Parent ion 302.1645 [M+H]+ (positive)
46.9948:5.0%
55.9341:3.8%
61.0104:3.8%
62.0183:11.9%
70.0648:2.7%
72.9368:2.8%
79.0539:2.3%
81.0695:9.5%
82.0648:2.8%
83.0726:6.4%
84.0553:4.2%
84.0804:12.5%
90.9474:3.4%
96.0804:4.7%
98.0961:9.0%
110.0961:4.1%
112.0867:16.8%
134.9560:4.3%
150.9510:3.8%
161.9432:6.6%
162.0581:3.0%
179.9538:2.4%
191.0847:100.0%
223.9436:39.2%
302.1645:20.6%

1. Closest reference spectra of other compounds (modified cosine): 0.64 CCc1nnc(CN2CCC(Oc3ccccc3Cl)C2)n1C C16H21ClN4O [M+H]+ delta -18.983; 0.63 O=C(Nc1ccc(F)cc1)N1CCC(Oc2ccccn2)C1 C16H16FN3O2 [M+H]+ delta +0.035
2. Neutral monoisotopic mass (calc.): 301.1572
3. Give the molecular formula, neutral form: C12H23N5O2S
4. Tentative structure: CCn1c(C)nnc1CN1CCCCC1CS(N)(=O)=O
5. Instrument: Orbitrap ID-X
6. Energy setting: stepped or merged NCE 15/20/30/60
